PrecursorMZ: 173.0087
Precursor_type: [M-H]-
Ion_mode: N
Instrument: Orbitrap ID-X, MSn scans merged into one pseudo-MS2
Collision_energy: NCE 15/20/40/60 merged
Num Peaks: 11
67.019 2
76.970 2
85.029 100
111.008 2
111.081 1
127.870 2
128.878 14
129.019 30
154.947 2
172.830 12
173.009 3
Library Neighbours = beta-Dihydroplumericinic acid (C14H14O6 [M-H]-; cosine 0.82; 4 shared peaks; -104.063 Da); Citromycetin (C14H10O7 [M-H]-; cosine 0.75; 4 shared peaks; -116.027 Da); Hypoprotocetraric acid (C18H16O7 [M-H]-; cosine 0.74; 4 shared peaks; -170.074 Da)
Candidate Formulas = C4H8F2O3S (-1.4 ppm), C6H6O6 (-2.7 ppm), C5HF3N4 (+3.7 ppm)
Formula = C6H6O6
Fragments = 129.019 C5H5O4-, 85.029 C4H5O2-
Rdbe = 4
Smiles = C(=CC(=O)O)(CC(=O)O)C(=O)O
Reported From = Oryza sativa, Homo sapiens and 2 more
